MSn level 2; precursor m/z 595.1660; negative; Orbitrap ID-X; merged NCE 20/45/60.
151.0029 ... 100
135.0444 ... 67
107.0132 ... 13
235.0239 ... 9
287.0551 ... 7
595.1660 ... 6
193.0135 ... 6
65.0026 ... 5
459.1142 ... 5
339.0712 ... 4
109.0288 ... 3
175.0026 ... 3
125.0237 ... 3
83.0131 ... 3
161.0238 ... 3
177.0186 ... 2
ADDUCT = [M-H]-
CANDIDATE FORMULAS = C21H25FN10O10 (-1.1 ppm), C27H32O15 (-1.4 ppm), C23H33F5O10S (+3.0 ppm); 433 CHNOPSFCl formulas within 5 ppm
FORMULA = C27H32O15
FRAGMENTS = 287.0551 C15H11O6-, 235.0239 C11H7O6-, 151.0029 C7H3O4-, 135.0444 C8H7O2-, 107.0132 C6H3O2-
NP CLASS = Shikimates and Phenylpropanoids; Flavonoids; Flavanones
SMILES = CC1OC(OC2C(Oc3cc(O)c4c(c3)OC(c3ccc(O)c(O)c3)CC4=O)OC(CO)C(O)C2O)C(O)C(O)C1O
NAME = Neoeriocitrin
